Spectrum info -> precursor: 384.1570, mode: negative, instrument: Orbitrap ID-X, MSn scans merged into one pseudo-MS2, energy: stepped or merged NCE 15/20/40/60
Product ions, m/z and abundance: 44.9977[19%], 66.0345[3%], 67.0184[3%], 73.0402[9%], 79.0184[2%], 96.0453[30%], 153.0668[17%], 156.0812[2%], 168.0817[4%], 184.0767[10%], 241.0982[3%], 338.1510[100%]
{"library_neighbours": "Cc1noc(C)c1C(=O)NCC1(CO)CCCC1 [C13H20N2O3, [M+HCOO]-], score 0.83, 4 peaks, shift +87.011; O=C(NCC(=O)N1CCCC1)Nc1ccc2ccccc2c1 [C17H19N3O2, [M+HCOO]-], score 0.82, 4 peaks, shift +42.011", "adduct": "[M+HCOO]-", "formula": "C19H21N3O3", "fragments": "338.1510 C19H20N3O3-; 241.0982 C14H13N2O2-; 184.0767 C12H10NO-; 168.0817 C12H10N-; 153.0668 C7H9N2O2-; 96.0453 C5H6NO-; 73.0402 C2H5N2O-; 67.0184 C4H3O-", "smiles": "c1cccc2c(CCCC(=O)NCC(=O)NCc3ccco3)c[nH]c12"}
